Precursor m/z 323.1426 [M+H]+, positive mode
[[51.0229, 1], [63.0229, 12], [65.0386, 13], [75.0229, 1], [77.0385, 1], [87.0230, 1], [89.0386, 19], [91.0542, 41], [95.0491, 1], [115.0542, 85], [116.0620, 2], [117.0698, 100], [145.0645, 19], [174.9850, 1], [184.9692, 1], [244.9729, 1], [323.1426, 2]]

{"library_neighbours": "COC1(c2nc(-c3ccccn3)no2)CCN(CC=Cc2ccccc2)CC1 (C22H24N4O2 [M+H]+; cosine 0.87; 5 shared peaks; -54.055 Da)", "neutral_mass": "322.1351", "candidate_formulas": "C16H22N2O3S (+0.7 ppm), C16H19F5O (-0.9 ppm), C17H15FN6 (+3.4 ppm), C14H27O4PS (-4.5 ppm); 22 CHNOPSFCl formulas within 5 ppm", "formula": "C16H22N2O3S", "precursor_ion": "C16H23N2O3S+", "fragments": "145.0645 C10H9O+; 117.0698 C9H9+; 115.0542 C9H7+; 91.0542 C7H7+; 89.0386 C7H5+", "groups": "amide, sulfonamide, benzene ring, piperazine", "smiles": "c1cccc(C2(C(=O)N3CCN(S(=O)(=O)CC)CC3)CC2)c1", "instrument": "Orbitrap ID-X, MSn scans merged into one pseudo-MS2", "collision_energy": "stepped or merged NCE 20/30/40/60"}
